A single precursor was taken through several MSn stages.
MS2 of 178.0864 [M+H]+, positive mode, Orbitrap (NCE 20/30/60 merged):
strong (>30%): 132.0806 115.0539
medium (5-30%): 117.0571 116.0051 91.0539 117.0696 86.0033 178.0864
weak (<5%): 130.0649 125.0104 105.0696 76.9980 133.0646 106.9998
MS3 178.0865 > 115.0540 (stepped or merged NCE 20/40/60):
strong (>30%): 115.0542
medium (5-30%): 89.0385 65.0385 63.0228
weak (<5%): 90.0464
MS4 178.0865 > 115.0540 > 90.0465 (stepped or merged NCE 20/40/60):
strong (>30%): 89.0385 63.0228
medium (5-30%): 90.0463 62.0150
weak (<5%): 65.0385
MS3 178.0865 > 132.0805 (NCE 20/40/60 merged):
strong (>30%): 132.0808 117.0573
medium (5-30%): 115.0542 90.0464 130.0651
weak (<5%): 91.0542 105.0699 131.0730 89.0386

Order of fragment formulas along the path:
C10H12NO2+ -(CH5NO2)-> C9H7+ -(C2H)-> C7H6+
C10H12NO2+ -(CH2O2)-> C9H10N+
1. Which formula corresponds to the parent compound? C10H11NO2
2. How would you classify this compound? Organic acids and derivatives / Carboxylic acids and derivatives
3. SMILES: NC1(C(=O)O)Cc2ccccc2C1
